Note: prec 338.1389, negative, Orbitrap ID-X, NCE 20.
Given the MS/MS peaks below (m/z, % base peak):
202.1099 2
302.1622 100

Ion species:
[M+Cl]-
Computed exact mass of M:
303.1695
Neutral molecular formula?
C15H21N5O2
List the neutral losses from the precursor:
ClH (hydrogen chloride) to 302.1622
Number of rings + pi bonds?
8
SMILES:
CC(C)(C)OC(=O)N1CCN(c2ncnc3cc[nH]c23)CC1
